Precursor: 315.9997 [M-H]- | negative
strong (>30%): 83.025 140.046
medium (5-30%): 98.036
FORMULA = C11H12ClN3O2S2
FRAGMENTS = 140.046 C5H6N3O2-, 98.036 C3H4N3O-, 83.025 C3H3N2O-
GROUPS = amide; thioether; thiophene; aryl chloride
SMILES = CC(=O)NC1=NN(C(C)=O)C(C)(c2ccc(Cl)s2)S1
INSTRUMENT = Orbitrap ID-X
COLLISION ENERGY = NCE 30
